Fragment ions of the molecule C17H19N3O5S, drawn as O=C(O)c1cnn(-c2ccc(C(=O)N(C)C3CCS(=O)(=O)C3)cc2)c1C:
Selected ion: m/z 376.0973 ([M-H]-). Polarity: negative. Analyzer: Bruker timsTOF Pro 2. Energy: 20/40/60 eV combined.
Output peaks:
strong (>30%): 332.108 [C16H18N3O3S-]
medium (5-30%): 92.051 [C6H6N-] 149.072 157.077 [C10H9N2-] 214.099 [C12H12N3O-] 240.114 [C14H14N3O-] 267.082 376.099 [C17H18N3O5S-]
weak (<5%): 63.963 [O2S-] 175.088 [C10H11N2O-]
Collision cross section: 206.6
